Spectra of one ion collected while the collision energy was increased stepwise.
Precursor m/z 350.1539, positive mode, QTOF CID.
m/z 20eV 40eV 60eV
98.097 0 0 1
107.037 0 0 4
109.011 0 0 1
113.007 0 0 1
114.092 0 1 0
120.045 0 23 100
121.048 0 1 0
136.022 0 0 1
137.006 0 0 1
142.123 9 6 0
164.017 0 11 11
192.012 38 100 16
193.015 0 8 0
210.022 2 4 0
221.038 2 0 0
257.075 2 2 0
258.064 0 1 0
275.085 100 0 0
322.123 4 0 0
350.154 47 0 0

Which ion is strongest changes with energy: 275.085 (C14H15N2O2S+) at the low end, 120.045 (C7H6NO+) at the high end.
- Ion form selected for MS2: [M+H]+
- Formula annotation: C17H23N3O3S
- Suggested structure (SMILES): Cc1ccc(-c2nc(C(=O)N3CCC(N(C)CCO)C3C)cs2)o1
